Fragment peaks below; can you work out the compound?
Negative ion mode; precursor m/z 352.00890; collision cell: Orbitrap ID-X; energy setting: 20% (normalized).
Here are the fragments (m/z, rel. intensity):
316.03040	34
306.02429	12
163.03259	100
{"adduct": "[M+Cl]-", "neutral_mass": "317.0390", "precursor_ion": "C15H12Cl2N3OS-", "fragments": "316.03040 C15H11ClN3OS-", "neutral_losses": "ClH (hydrogen chloride) to 316.03040", "formula": "C15H12ClN3OS", "rdbe": "11", "groups": "urea, benzene ring, thiazole, aryl chloride", "name": "N-(4-chlorophenyl)-N'-(4-methyl-1,3-benzothiazol-2-yl)urea", "smiles": "Cc1cccc2sc(NC(=O)Nc3ccc(Cl)cc3)nc12"}
